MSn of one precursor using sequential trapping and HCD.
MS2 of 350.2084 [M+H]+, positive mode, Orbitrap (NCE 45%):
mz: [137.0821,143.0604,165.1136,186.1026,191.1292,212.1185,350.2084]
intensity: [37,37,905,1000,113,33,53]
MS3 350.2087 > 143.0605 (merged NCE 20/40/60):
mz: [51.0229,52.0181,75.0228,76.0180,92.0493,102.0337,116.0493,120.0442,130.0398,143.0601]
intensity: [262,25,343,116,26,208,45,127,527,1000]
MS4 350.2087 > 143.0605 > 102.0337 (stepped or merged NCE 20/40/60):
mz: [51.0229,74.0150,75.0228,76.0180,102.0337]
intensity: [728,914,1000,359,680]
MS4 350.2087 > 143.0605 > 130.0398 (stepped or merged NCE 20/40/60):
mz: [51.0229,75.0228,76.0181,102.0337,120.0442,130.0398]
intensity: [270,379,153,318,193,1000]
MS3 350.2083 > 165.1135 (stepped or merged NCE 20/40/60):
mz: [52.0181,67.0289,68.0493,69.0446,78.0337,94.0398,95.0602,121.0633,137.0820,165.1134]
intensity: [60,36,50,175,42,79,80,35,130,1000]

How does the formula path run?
C19H24N7+ -(C10H17N5)-> C9H7N2+ -(C2H3N)-> C7H4N+
C19H24N7+ -(C11H11N3)-> C8H13N4+
1. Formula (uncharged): C19H23N7
2. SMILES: CCNc1ccnc(N2CCN(c3nc4ccccc4nc3C)CC2)n1
